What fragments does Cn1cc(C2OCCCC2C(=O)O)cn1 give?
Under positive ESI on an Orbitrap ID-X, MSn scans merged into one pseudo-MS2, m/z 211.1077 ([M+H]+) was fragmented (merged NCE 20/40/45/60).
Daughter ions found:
over 30%: 55.054 [C4H7+] 211.108 [C10H15N2O3+] | 5 to 30%: 55.018 [C3H3O+] 83.049 [C5H7O+] 83.060 [C4H7N2+] 129.054 [C6H9O3+] | up to 5%: 43.018 [C2H3O+] 59.049 [C3H7O+] 73.028 [C3H5O2+] 95.060 [C5H7N2+] 101.059 [C5H9O2+] 121.076 [C7H9N2+]
